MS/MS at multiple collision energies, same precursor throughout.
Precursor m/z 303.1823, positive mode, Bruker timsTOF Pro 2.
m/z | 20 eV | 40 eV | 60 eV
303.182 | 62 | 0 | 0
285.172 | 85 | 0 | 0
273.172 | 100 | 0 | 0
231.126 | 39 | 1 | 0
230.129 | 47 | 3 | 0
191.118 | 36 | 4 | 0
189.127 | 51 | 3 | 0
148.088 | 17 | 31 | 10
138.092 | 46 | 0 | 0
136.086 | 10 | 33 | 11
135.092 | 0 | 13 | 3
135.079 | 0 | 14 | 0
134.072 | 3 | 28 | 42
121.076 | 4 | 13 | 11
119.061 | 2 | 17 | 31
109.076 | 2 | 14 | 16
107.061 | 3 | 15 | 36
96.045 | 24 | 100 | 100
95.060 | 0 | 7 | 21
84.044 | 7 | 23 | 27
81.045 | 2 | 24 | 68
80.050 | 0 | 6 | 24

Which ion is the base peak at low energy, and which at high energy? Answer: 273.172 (C15H21N4O+) and 96.045 (C5H6NO+), respectively.
1. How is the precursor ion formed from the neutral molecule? [M+H]+
2. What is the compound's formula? C16H22N4O2
3. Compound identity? (2S,3S)-2-[1-(cyclopropylmethyl)-1H-pyrazol-5-yl]-N-[(5-methyl-1,3-oxazol-2-yl)methyl]oxolan-3-amine
4. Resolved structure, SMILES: Cc1cnc(CNC2CCOC2c2ccnn2CC2CC2)o1
